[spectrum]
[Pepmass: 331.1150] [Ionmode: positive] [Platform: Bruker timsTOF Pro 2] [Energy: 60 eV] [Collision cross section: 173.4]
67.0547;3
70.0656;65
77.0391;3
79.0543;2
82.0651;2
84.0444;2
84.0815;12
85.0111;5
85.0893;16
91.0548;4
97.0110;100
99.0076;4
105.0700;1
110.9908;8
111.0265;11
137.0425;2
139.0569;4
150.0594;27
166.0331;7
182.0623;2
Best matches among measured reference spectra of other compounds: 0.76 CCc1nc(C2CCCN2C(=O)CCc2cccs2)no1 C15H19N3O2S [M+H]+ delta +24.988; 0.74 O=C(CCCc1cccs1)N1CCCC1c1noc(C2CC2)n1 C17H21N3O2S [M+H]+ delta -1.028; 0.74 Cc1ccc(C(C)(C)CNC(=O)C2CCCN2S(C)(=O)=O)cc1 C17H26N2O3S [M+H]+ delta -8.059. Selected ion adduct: [M+H]+. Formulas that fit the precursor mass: C12H22ClF2N2O2P (+0.5 ppm), C14H22N2O3S2 (+1.6 ppm), C7H11F5N10 (-3.4 ppm), C15H15FN6S (+4.3 ppm), C12H19N4O5P (-4.8 ppm); 70 CHNOPSFCl formulas within 10 ppm. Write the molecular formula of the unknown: C14H22N2O3S2. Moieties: sulfone, urea, thiophene. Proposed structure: CC1CN(C(=O)NCC(C)(C)c2cccs2)CCS1(=O)=O.
